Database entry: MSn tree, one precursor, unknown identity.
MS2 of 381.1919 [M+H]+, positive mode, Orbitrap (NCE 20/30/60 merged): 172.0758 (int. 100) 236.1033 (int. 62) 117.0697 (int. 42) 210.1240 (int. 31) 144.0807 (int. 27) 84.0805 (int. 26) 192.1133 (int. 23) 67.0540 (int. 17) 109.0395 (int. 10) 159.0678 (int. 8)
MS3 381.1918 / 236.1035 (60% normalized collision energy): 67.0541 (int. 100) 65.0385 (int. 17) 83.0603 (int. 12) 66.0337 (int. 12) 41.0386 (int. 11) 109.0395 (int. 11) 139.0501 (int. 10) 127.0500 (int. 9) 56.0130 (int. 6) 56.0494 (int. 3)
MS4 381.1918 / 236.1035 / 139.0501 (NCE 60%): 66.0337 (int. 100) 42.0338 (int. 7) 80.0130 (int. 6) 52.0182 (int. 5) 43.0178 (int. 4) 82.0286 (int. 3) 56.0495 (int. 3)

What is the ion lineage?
C21H25N4O3+, minus C10H11N gives C11H14N3O3+, minus C5H7NO gives C6H7N2O2+
FORMULA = C21H24N4O3
SMILES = Cc1cc(C)c2cc(C(=O)N3CCC(n4ncc(C(=O)O)c4C)CC3)[nH]c2c1
